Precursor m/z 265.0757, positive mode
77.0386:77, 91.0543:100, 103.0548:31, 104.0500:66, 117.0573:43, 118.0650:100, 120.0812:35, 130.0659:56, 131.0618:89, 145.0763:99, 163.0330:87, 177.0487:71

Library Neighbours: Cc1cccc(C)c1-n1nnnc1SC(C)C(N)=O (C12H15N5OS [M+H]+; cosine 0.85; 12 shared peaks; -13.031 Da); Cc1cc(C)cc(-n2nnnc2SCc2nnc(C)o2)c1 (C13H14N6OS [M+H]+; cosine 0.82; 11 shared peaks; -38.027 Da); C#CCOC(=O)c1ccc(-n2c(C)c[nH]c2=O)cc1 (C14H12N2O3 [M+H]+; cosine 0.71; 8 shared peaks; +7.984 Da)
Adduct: [M+H]+
Candidate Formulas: C19H8N2 (-1.2 ppm), C11H12N4O2S (+1.2 ppm), C16H9FN2O (-5.6 ppm); 30 CHNOPSFCl formulas within 10 ppm
Formula: C11H12N4O2S
Precursor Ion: C11H13N4O2S+
Fragments: 103.0548 C8H7+; 91.0543 C7H7+; 77.0386 C6H5+
Rdbe: 8
Smiles: Cc1ccc(C)c(-n2nnnc2SCC(=O)O)c1
Instrument: Bruker timsTOF Pro 2
Collision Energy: 60 eV
Ccs: 155.5
